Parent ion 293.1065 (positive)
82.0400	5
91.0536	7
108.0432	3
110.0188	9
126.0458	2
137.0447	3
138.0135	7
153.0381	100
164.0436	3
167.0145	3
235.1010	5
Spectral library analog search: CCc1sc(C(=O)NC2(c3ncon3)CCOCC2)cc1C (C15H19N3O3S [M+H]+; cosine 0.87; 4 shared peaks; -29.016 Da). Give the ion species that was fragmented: [M+H]+. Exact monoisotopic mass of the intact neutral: 292.0994. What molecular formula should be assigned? C13H16N4O2S. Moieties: amide, thiophene, pyrazole. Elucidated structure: CCc1sc(C(=O)Nc2cnn(CC(N)=O)c2)cc1C. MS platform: Bruker timsTOF Pro 2. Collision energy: 40 eV. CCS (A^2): 250.9.
